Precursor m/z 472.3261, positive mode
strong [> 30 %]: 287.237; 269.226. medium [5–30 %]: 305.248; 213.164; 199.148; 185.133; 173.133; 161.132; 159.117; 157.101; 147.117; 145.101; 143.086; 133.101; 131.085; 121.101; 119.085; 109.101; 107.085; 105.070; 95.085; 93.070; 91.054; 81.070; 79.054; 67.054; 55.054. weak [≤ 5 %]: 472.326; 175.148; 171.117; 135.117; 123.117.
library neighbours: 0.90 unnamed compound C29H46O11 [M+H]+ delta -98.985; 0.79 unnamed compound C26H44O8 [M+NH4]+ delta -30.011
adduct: [M+NH4]+
candidate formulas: C25H42O7 (-1.7 ppm), C20H39N8O2P (-2.4 ppm), C21H44ClFN4OS (+3.2 ppm), C17H40FN8O3P (-4.9 ppm); 37 CHNOPSFCl formulas within 5 ppm
formula: C25H42O7
fragments: 305.248 C20H33O2+, 287.237 C20H31O+, 269.226 C20H29+, 105.070 C8H9+, 81.070 C6H9+
class: Diterpenoids
smiles: OC1C(OC2CC3C(C)(C)C(O)CCC3(C)C(CCC(C)=CCO)C2=C)OCC(O)C1O
instrument: Orbitrap ID-X, MSn scans merged into one pseudo-MS2
collision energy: stepped or merged NCE 15/20/40/60
